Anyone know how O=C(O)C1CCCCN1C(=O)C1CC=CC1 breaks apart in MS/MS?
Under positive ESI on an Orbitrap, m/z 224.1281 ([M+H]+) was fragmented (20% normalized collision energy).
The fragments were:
67.0539 232
84.0804 111
95.0488 46
130.0859 999
178.1226 32
224.1282 68
